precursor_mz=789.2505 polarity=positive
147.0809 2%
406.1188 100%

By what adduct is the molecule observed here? [2M+Na]+. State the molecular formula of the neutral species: C20H21N3O3S. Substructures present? sulfonamide; benzene ring; pyrazole. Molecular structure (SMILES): O=S(=O)(CCc1ccc2c(c1)CCO2)NCc1ccccc1-n1cccn1. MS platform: Bruker timsTOF Pro 2. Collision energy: 20/40/60 eV combined. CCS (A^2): 260.6.
